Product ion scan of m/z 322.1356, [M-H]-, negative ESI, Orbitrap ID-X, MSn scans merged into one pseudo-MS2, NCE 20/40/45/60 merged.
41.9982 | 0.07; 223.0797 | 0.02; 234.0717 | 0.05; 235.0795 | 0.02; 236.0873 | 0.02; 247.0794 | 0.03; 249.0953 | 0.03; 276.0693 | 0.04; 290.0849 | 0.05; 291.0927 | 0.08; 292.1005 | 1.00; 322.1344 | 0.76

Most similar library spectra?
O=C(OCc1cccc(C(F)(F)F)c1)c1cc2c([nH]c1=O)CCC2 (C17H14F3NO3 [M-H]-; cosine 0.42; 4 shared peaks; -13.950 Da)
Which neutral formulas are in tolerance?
C19H18FN3O (-1.6 ppm), C11H20ClF2N7 (-2.5 ppm), C10H21N5O7 (-3.8 ppm); 17 CHNOPSFCl formulas within 5 ppm
Assigned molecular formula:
C19H18FN3O
Can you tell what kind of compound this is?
Organoheterocyclic compounds > Indoles and derivatives > Indoles
Identify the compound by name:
Rucaparib
What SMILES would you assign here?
CNCc1ccc(-c2[nH]c3cc(F)cc4c3c2CCNC4=O)cc1
